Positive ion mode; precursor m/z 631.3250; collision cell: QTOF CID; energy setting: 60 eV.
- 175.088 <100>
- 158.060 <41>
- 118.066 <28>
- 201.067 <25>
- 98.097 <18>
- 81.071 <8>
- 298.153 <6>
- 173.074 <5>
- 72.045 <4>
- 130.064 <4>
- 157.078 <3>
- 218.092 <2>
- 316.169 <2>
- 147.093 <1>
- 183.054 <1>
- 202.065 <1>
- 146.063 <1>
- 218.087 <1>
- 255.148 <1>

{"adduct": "[2M+H]+", "formula": "C17H21N3O3", "groups": "alcohol, urea, benzene ring", "smiles": "O=C(NCc1cc(-c2ccccc2)no1)NC1CCC(O)CC1", "name": "1-(4-hydroxycyclohexyl)-3-[(3-phenyl-1,2-oxazol-5-yl)methyl]urea"}
